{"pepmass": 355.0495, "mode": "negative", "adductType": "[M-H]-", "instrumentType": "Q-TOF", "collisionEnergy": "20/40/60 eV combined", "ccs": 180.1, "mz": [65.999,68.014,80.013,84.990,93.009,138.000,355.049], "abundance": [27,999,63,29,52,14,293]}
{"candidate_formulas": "C18H19Cl2FS (-0.2 ppm), C11H10ClF5N6 (-2.2 ppm), C14H11F3N4O2S (+3.6 ppm), C9H14F2N6O3S2 (+8.7 ppm); 147 CHNOPSFCl formulas within 10 ppm", "formula": "C14H11F3N4O2S", "precursor_ion": "C14H10F3N4O2S-", "groups": "benzene ring; trifluoromethyl", "smiles": "CC(Nc1nnc(-c2ccon2)s1)c1ccc(OC(F)(F)F)cc1", "name": "5-(1,2-oxazol-3-yl)-N-{1-[4-(trifluoromethoxy)phenyl]ethyl}-1,3,4-thiadiazol-2-amine"}
